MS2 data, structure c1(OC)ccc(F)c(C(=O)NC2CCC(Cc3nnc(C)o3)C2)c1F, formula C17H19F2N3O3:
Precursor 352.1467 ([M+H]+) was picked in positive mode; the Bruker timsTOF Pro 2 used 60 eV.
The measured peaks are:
**Dominant (above 30% of base peak)** 95.030	128.007	143.031	171.025
**Intermediate (5-30%)** 75.023	99.056	100.012	113.020	114.027	115.036	156.002
**Minor (below 5%)** 74.016	79.055	81.071	99.004	123.024	130.023	141.027	165.103	170.042
CCS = 176.4
